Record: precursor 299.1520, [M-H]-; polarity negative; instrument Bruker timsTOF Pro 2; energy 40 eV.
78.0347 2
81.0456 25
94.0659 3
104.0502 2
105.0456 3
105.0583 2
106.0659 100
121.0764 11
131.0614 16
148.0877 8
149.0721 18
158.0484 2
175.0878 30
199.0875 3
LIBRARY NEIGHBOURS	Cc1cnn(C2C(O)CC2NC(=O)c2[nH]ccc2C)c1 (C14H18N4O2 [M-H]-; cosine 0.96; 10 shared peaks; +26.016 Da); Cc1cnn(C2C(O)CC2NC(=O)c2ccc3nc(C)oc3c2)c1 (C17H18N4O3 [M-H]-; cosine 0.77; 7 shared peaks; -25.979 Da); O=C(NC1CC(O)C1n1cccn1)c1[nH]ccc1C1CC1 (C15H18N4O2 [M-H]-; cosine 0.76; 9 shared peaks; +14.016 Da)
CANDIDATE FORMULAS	C16H20N4O2 (+2.2 ppm), C10H22F2N4O4 (-5.4 ppm), C15H24O6 (+6.6 ppm); 25 CHNOPSFCl formulas within 10 ppm
FORMULA	C16H20N4O2
GROUPS	amide; alcohol; pyrazole
SMILES	Cc1cnn(C2C(O)CC2NC(=O)c2[nH]ccc2C2CC2)c1
